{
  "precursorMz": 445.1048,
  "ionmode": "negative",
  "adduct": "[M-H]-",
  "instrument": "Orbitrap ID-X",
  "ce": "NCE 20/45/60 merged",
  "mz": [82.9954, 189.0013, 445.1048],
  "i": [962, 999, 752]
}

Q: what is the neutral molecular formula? C22H23FN2O3S2. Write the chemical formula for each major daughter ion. 82.9954 C4H3S-. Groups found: methoxy; tertiary amine; sulfonamide; benzene ring; thiophene; aryl fluoride. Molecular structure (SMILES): COc1ccc(F)cc1S(=O)(=O)NCC(c1cccs1)N1CCc2ccccc2C1.
